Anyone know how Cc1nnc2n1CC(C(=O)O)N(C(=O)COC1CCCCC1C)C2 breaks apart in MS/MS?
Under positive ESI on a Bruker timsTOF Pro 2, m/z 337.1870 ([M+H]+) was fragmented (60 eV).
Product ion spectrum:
idx | Peak m/z | int | Annotation
1 | 84.056 | 181 | C3H6N3+
2 | 96.056 | 1000 | C4H6N3+
3 | 110.072 | 23 | C5H8N3+
4 | 137.083 | 77 | C6H9N4+
5 | 139.098 | 258 | C6H11N4+
CCS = 182.0
